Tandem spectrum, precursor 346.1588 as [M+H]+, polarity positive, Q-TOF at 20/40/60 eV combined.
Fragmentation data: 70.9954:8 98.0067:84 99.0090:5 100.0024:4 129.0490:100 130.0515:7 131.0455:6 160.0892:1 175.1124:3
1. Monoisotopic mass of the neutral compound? 345.1511
2. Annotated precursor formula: C18H24N3O2S+
3. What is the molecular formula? C18H23N3O2S
4. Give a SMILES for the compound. COc1ccc2c(c1)CCCC2CNC(=O)N(C)Cc1cscn1
5. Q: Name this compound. 1-[(6-methoxy-1,2,3,4-tetrahydronaphthalen-1-yl)methyl]-3-methyl-3-[(1,3-thiazol-4-yl)methyl]urea
